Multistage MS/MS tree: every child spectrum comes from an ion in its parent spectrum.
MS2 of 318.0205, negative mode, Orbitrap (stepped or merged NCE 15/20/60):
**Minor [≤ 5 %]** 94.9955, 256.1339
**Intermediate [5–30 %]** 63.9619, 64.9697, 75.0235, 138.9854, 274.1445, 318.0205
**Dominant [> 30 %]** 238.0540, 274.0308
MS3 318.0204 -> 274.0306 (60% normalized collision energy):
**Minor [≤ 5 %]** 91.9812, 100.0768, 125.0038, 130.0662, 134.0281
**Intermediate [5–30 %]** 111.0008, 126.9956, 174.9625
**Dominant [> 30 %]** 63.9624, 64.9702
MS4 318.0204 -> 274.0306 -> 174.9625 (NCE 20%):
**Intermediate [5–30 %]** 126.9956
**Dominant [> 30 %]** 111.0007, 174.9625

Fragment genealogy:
C12H13ClNO5S- -(CO2)-> C11H13ClNO3S- -(C5H9NO)-> C6H4ClO2S-
Fragmented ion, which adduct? [M-H]-. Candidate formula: C12H14ClNO5S. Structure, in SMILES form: c1(C(=O)O)ccc(S(=O)(=O)NCC2(C)COC2)cc1Cl.
